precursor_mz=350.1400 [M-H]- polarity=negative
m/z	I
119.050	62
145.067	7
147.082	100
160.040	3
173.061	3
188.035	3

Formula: C21H21NO4
Smiles: O=C(NC1(c2ccc3c(c2)OCO3)CC1)C1CCCc2c(O)cccc21
Instrument: Bruker timsTOF Pro 2
Collision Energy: 40 eV
Ccs: 187.6
